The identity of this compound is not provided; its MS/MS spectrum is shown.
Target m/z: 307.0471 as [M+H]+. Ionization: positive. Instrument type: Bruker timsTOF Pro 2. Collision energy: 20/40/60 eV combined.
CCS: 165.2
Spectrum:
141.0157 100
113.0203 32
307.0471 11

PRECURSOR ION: C13H9F2N4OS+
FRAGMENTS: 141.0157 C7H3F2O+; 113.0203 C6H3F2+
FORMULA: C13H8F2N4OS
SMILES: c1cc(F)c(F)c(C(=O)Nc2nnc(-c3cccs3)[nH]2)c1
